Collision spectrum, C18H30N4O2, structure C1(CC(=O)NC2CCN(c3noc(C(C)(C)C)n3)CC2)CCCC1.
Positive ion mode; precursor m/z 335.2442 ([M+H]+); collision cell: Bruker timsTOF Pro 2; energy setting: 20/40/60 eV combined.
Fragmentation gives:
**High, > 30 %** 208.145 [C11H18N3O+]	225.172 [C11H21N4O+]	335.245 [C18H31N4O2+]
**Mid, 5–30 %** 83.086 [C6H11+]	154.098 [C7H12N3O+]
Ion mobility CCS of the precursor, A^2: 189.6
